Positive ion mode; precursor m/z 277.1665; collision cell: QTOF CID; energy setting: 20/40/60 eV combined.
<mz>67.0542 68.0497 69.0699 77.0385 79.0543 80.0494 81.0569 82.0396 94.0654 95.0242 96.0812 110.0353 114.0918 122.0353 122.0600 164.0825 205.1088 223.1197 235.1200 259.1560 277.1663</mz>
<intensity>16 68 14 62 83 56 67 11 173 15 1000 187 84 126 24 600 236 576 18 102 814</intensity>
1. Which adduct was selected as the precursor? [M+H]+
2. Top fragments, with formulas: 223.1197 C10H15N4O2+, 164.0825 C8H10N3O+, 96.0812 C6H10N+
3. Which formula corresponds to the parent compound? C14H20N4O2
4. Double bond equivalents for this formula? 7
5. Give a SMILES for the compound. O=C(Nc1cnn(CC2CC2)c1)N1CC(O)C2(CC2)C1
